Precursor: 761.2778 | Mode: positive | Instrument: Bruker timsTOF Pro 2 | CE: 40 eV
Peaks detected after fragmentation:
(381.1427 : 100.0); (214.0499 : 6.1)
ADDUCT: [2M+H]+
FORMULA: C19H19F3N2O3
FRAGMENTS: 214.0499 C12H8NO3+
RDBE: 10
SMILES: CC1(C)C(C(F)(F)F)CCN1C(=O)c1cccc(NC(=O)c2ccco2)c1
